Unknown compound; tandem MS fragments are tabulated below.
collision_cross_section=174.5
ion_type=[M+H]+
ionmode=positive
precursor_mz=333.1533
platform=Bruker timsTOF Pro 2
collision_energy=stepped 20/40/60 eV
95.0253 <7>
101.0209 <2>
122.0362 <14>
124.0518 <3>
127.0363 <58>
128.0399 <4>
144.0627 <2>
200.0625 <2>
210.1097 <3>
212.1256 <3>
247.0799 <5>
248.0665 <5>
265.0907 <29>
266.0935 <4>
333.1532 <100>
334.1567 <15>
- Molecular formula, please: C17H18F2N4O
- Inferred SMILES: Nc1ncncc1C(=O)N(Cc1c(F)cccc1F)C1CCCC1
- Exam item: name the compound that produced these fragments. 4-amino-N-cyclopentyl-N-[(2,6-difluorophenyl)methyl]pyrimidine-5-carboxamide
